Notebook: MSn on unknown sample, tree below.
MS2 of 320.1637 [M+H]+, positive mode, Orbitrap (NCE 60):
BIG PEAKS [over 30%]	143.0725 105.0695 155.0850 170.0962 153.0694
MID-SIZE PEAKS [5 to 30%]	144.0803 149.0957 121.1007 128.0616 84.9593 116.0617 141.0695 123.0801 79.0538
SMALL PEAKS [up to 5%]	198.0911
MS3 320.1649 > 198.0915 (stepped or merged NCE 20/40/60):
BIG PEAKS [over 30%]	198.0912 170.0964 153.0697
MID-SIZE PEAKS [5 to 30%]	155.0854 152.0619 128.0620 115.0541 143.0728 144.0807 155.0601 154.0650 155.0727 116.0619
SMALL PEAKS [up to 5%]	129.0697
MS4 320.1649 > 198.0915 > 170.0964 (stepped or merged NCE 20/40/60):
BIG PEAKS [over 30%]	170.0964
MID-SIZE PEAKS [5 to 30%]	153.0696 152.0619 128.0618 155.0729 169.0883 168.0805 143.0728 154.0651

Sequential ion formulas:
C21H22NO2+ -(C8H10O)-> C13H12NO+ -(CO)-> C12H12N+
Molecular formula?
C21H21NO2
What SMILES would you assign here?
Cc1ccc(OC(C)C(=O)Nc2ccc3ccccc3c2)c(C)c1
